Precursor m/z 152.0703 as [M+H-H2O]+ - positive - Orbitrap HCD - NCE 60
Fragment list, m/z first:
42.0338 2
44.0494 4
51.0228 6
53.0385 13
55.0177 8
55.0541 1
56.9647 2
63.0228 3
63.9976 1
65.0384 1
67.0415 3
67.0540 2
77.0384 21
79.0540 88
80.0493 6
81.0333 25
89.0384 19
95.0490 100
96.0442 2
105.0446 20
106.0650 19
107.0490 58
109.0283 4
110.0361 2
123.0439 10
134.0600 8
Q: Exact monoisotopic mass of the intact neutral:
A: 169.0739
Q: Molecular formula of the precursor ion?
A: C8H10NO2+
Q: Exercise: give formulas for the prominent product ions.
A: 107.0490 C7H7O+; 95.0490 C6H7O+; 79.0540 C6H7+
Q: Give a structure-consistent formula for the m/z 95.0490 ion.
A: C6H7O+
Q: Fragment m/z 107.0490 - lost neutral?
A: CH3NO
Q: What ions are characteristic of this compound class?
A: 77.0384 = phenyl
Q: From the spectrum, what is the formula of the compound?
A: C8H11NO3
Q: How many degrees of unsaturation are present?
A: 4
Q: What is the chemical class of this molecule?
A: Benzenediols
Q: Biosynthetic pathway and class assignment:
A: Alkaloids / Tyrosine alkaloids / Phenylethylamines
Q: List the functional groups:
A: phenol; alcohol; primary amine; benzene ring
Q: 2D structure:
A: c1(O)ccc(C(O)CN)cc1O
Q: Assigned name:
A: norepinephrine
Q: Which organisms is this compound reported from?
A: Vicia faba, Portulaca oleracea and others
